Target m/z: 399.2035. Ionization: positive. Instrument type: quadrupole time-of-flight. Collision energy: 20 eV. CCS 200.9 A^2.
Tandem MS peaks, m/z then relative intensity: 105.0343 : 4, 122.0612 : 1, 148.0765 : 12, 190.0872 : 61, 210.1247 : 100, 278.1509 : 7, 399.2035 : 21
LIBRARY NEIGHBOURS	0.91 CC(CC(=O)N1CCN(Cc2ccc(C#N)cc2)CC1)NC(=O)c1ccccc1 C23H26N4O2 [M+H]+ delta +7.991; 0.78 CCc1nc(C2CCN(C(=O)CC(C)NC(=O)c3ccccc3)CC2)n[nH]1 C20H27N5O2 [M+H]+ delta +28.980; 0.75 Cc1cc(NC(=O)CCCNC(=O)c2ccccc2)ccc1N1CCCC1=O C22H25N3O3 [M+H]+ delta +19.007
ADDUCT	[M+H]+
FORMULA	C21H26N4O4
FRAGMENTS	210.1247 C10H16N3O2+; 190.0872 C11H12NO2+; 148.0765 C9H10NO+
DIAGNOSTIC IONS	105.0343 = benzoyl
SMILES	Cc1cc(C(=O)NC2CCN(C(=O)CC(C)NC(=O)c3ccccc3)CC2)no1
